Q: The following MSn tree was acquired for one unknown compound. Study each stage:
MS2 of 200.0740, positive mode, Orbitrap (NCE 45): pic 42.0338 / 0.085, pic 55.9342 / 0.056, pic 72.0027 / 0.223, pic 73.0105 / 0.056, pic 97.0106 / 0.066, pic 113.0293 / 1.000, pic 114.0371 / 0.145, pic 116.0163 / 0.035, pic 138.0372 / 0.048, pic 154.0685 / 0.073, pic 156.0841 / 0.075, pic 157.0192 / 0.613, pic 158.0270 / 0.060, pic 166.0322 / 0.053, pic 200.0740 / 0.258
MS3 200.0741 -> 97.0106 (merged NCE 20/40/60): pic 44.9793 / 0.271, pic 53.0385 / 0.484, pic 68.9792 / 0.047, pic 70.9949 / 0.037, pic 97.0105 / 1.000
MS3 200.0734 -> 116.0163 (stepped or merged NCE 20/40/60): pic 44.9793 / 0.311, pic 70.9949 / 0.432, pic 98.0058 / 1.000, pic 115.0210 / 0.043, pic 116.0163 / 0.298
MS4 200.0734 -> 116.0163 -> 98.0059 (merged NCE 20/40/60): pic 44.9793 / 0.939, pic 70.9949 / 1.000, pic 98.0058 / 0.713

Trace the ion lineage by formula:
C9H14NO2S+ -(C4H9NO2)-> C5H5S+
C9H14NO2S+ -(C5H8O)-> C4H6NOS+ -(H2O)-> C4H4NS+
{"adduct": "[M+H]+", "formula": "C9H13NO2S", "smiles": "Cc1nc(CC(C)C)c(C(=O)O)s1", "name": "2-methyl-4-(2-methylpropyl)-1,3-thiazole-5-carboxylic acid"}
